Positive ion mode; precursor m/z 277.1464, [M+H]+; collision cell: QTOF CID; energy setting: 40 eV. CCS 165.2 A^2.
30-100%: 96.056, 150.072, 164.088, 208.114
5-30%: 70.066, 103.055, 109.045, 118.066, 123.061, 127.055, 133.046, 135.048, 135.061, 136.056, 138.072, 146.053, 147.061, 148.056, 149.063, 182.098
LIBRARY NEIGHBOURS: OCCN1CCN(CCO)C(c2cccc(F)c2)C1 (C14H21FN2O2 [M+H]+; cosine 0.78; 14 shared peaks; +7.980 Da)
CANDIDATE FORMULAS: C16H21ClN2 (-0.7 ppm), C14H17FN4O (+1.8 ppm), C14H20N4S (-6.3 ppm), C15H26Cl2 (-7.4 ppm); 16 CHNOPSFCl formulas within 10 ppm
FORMULA: C14H17FN4O
PRECURSOR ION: C14H18FN4O+
FRAGMENTS: 208.114 C12H15FNO+; 164.088 C10H11FN+; 150.072 C9H9FN+; 109.045 C7H6F+; 96.056 C4H6N3+
DIAGNOSTIC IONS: 109.045 = fluorobenzyl
SMILES: C1C(c2cccc(F)c2)OCCN1C(C)c1nnc[nH]1
